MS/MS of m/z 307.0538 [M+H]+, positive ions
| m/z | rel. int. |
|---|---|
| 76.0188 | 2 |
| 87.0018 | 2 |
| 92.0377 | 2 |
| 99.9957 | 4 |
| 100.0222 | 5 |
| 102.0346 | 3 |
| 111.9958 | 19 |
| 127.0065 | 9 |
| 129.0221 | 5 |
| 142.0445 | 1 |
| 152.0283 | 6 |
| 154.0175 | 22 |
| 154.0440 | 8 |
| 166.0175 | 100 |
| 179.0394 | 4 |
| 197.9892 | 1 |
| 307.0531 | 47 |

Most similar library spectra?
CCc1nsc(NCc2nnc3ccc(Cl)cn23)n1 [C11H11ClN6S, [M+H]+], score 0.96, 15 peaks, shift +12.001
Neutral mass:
306.0454
So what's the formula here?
C12H11ClN6S
Formula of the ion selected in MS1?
C12H12ClN6S+
Predicted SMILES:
C1(c2nsc(NCc3nnc4ccc(Cl)cn34)n2)CC1
Proper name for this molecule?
N-({6-chloro-[1,2,4]triazolo[4,3-a]pyridin-3-yl}methyl)-3-cyclopropyl-1,2,4-thiadiazol-5-amine
Which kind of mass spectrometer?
Bruker timsTOF Pro 2
Which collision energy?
stepped 20/40/60 eV
